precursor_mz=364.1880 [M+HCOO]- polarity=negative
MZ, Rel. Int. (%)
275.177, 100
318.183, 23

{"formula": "C17H25N3O3", "fragments": "318.183 C17H24N3O3-, 275.177 C16H23N2O2-", "groups": "amide; methoxy; urea; benzene ring", "smiles": "CCCC(NC(N)=O)C(=O)NC1CC(c2cccc(OC)c2)C1", "instrument": "Bruker timsTOF Pro 2", "collision_energy": "20 eV", "ccs": "195.7"}
